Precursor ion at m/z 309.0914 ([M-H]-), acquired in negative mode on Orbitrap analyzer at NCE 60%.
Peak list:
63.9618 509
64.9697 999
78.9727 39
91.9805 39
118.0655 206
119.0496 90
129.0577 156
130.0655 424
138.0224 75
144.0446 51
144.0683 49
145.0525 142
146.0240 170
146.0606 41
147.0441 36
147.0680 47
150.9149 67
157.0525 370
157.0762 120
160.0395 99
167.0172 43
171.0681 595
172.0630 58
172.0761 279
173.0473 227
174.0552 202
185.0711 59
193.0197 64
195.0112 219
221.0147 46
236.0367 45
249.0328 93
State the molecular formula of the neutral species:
C14H18N2O4S
Suggested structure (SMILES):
COCCNS(=O)(=O)c1ccc(-c2c(C)noc2C)cc1
Exam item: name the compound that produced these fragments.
4-(3,5-DIMETHYL-1,2-OXAZOL-4-YL)-N-(2-METHOXYETHYL)BENZENE-1-SULFONAMIDE
